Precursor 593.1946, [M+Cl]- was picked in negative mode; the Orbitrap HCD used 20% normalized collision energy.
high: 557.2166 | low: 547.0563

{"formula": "C26H34N6O6S", "fragments": "557.2166 C26H33N6O6S-", "rdbe": "13", "smiles": "N(CCCCC(=O)Nc1ccc(CC(NC(=O)C2CCCN2S(=O)(=O)c2ccccc2)C(=O)O)cc1)=C(N)N"}
